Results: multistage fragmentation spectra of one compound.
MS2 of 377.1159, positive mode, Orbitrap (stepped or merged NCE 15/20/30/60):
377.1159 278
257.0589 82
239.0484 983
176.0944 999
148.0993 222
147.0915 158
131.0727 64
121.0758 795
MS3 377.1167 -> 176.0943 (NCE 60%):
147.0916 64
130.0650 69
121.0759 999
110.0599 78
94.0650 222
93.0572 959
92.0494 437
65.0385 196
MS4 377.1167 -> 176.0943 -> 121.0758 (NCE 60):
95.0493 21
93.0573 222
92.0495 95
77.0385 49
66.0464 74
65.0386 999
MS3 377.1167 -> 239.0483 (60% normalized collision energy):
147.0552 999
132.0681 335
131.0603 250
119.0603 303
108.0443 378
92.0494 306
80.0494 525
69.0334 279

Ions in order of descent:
C18H21N2O5S+ -(C8H9O4S)-> C10H12N2O+ -(C3H3O)-> C7H9N2+
C18H21N2O5S+ -(C8H10O2)-> C10H11N2O3S+
{"adduct": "[M+H]+", "formula": "C18H20N2O5S", "smiles": "COc1ccc(OC)c(S(=O)(=O)Nc2cccc(N3CCCC3=O)c2)c1"}
